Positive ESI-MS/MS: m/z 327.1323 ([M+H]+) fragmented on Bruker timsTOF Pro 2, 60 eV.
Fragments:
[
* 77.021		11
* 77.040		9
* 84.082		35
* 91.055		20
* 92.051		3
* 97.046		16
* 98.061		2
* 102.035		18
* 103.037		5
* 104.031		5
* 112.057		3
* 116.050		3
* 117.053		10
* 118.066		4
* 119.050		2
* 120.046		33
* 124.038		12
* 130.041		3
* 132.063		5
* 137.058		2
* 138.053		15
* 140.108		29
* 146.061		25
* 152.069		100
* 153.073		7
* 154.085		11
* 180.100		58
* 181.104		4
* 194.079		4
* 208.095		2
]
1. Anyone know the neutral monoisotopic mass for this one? 326.1242
2. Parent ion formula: C16H18F3N2O2+
3. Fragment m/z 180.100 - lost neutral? C8H5NO2
4. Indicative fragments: 84.082 = tetrahydropyridinium (piperidine type)
5. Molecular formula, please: C16H17F3N2O2
6. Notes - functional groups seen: amide; nitrile; benzene ring; piperidine; trifluoromethyl
7. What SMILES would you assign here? C1CCN(C(=O)C(C)Oc2ccccc2C#N)CC1C(F)(F)F
8. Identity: 2-({1-oxo-1-[3-(trifluoromethyl)piperidin-1-yl]propan-2-yl}oxy)benzonitrile
